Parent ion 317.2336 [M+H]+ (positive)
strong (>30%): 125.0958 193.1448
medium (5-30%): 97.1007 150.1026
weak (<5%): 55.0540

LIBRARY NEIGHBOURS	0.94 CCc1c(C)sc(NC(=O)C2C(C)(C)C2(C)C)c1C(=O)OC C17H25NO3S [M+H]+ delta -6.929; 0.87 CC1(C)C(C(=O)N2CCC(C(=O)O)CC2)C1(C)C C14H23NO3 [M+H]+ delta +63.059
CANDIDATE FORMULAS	C18H28N4O (0.0 ppm), C18H36S2 (+1.5 ppm), C13H28F4N4 (+4.2 ppm), C17H32O5 (+4.3 ppm); 7 CHNOPSFCl formulas within 5 ppm
FORMULA	C18H28N4O
FRAGMENTS	193.1448 C10H17N4+, 150.1026 C8H12N3+, 125.0958 C8H13O+, 97.1007 C7H13+, 55.0540 C4H7+
SMILES	Cc1cc(C)nc(N2CCN(C(=O)C3C(C)(C)C3(C)C)CC2)n1
INSTRUMENT	Orbitrap ID-X
COLLISION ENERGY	NCE 30
